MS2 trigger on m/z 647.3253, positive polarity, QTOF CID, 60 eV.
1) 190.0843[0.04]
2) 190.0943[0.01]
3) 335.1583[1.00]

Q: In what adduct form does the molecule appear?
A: [2M+Na]+
Q: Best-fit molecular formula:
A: C15H24N2O5
Q: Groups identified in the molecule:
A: carboxylic acid, amide, lactam, morpholine
Q: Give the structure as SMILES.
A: O=C(O)CC1CN(C(=O)CN2CCCCCCC2=O)CCO1
